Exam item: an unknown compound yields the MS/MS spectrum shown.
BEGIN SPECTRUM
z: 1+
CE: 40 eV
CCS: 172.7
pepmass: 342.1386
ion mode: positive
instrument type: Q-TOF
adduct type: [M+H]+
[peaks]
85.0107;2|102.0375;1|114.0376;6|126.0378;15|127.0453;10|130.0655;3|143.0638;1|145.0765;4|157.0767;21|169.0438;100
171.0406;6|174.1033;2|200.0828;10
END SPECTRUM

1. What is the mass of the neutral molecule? 341.1310
2. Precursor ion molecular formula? C17H20N5OS+
3. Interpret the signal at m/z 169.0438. C7H9N2OS+
4. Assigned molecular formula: C17H19N5OS
5. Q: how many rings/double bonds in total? 11
6. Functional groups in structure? urea, benzene ring, pyrazole, thiazole
7. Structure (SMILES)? Cc1nc(C)c(CNC(=O)NCc2cnn(-c3ccccc3)c2)s1
8. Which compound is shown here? 3-[(2,4-dimethyl-1,3-thiazol-5-yl)methyl]-1-[(1-phenyl-1H-pyrazol-4-yl)methyl]urea
